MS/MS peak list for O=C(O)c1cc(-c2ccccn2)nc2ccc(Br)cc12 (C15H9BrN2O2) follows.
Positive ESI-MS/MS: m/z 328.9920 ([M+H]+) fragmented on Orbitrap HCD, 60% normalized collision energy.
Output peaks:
206.084 : 100 <C14H10N2+>, 328.992 : 68 <C15H10BrN2O2+>, 205.076 : 60 <C14H9N2+>, 282.987 : 48 <C14H8BrN2+>, 285.002 : 38 <C14H10BrN2+>, 96.044 : 24, 250.074 : 20 <C15H10N2O2+>, 194.084 : 15, 300.997 : 14 <C14H10BrN2O+>, 204.068 : 13 <C14H8N2+>, 238.074 : 13, 222.079 : 8 <C14H10N2O+>, 102.046 : 8, 258.986 : 7, 205.960 : 7 <C9H5BrN+>, 310.981 : 5 <C15H8BrN2O+>
